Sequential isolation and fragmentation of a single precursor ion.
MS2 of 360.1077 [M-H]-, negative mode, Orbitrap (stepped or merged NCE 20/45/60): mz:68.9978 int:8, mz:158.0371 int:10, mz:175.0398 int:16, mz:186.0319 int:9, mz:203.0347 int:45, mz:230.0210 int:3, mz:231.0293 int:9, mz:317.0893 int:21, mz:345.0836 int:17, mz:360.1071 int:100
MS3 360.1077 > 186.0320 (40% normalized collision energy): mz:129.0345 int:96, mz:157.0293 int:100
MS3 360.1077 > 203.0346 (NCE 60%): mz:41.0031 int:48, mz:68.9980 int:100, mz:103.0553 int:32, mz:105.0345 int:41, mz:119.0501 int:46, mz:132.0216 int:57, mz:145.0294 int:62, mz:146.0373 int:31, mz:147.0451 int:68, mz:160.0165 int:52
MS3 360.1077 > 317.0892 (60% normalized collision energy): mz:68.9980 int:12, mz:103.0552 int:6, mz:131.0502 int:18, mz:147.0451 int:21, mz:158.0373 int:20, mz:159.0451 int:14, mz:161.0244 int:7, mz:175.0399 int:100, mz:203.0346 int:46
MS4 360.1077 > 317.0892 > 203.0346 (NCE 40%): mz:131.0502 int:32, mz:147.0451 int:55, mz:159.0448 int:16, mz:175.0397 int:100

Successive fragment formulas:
C18H18NO7- -(C7H12NO4)-> C11H6O3-
C18H18NO7- -(C7H11NO3)-> C11H7O4-
C18H18NO7- -(C2H3O)-> C16H15NO6- -(C5H8NO2)-> C11H7O4-
1. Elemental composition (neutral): C18H19NO7
2. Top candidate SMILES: COc1cc2c(C)c(CC(=O)N3CCOCC3)c(=O)oc2c(C=O)c1O
3. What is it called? 7-Hydroxy-6-methoxy-4-methyl-3-(2-morpholino-2-oxoethyl)-2-oxo-2H-chromene-8-carbaldehyde
